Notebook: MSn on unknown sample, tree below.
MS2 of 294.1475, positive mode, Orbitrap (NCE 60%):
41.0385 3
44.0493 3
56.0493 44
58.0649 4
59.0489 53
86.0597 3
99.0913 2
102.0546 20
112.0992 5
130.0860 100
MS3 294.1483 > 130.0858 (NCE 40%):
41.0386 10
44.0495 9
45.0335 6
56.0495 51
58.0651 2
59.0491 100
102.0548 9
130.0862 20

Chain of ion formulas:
C11H24N3O4S+ -(C5H12N2O2S)-> C6H12NO2+
adduct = [M+H]+
formula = C11H23N3O4S
smiles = CCOCC(=O)NCCN1CCN(S(C)(=O)=O)CC1
